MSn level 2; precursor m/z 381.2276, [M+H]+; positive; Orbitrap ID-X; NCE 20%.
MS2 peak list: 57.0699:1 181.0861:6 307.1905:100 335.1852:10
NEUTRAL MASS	380.2199
PRECURSOR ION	C21H33O6+
FRAGMENTS	335.1852 C19H27O5+, 307.1905 C18H27O4+, 181.0861 C10H13O3+
NEUTRAL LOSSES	C2H6O (ethanol) to 335.1852, C3H6O2 (C3H6O2 (methyl acetate or propionic acid)) to 307.1905
FORMULA	C21H32O6
RDBE	6
CLASS	Organic oxygen compounds > Organooxygen compounds > Carbonyl compounds
GROUPS	ester; ketone; methoxy; benzene ring
SMILES	CCCCCCCC(=O)c1cc(OC)c(OC)c(OC)c1CC(=O)OCC
